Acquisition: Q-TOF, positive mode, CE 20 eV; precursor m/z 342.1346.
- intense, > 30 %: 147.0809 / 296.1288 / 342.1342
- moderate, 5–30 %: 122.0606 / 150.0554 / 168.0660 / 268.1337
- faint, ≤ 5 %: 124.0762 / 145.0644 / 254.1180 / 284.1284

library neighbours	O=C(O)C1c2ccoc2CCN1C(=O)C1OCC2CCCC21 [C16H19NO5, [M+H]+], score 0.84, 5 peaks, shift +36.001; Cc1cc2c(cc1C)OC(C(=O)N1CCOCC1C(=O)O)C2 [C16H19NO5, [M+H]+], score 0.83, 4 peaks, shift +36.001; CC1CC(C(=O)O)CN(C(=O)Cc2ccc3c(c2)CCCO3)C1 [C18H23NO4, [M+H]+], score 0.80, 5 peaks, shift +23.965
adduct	[M+H]+
neutral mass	341.1263
formula	C19H19NO5
fragments	296.1288 C18H18NO3+, 147.0809 C10H11O+, 122.0606 C7H8NO+
rdbe	11
smiles	O1CCCc2cc(CC(=O)Nc3cccc(OCC(=O)O)c3)ccc21
